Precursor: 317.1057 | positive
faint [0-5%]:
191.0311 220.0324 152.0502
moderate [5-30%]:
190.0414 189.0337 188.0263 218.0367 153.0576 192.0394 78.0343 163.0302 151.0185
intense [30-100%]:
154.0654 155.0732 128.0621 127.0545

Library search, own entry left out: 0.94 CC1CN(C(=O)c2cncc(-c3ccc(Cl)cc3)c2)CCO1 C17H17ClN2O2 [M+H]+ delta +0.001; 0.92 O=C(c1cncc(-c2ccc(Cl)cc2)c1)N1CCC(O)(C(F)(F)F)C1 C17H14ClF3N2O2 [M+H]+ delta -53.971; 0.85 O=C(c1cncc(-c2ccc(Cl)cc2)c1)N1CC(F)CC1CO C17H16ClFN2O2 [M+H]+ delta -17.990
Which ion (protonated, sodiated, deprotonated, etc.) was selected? [M+H]+
Determine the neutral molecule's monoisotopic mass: 316.0979
Formula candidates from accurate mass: C14H20O6S (+1.2 ppm), C17H17ClN2O2 (+1.8 ppm), C16H17N2O3P (+2.4 ppm), C15H16N4O2S (-3.1 ppm), C11H19ClF2N2O4 (-5.4 ppm); 60 CHNOPSFCl formulas within 10 ppm
Best-fit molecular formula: C17H17ClN2O2
Functional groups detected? amide; alcohol; benzene ring; pyridine; pyrrolidine; aryl chloride
Translate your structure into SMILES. CC1C(O)CCN1C(=O)c1cncc(-c2ccc(Cl)cc2)c1
MS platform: Bruker timsTOF Pro 2
Energy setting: 60 eV
CCS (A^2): 183.5
